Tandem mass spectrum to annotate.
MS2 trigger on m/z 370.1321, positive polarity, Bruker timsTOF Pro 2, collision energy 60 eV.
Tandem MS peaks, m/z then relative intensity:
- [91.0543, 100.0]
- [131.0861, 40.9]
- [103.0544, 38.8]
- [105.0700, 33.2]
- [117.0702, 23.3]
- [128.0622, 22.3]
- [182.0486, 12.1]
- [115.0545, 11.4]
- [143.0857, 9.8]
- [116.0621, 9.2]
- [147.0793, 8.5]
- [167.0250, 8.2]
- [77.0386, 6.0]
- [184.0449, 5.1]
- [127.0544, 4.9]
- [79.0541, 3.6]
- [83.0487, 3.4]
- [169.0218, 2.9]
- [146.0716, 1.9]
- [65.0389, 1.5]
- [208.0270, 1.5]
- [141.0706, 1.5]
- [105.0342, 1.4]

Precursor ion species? [M+H]+. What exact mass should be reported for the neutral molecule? 369.1244. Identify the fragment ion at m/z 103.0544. C8H7+. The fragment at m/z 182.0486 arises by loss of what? C12H12O2. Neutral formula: C20H20ClN3O2. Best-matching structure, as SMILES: Cn1c(NC(=O)C2(c3ccccc3)CCOCC2)nc2cc(Cl)ccc21.
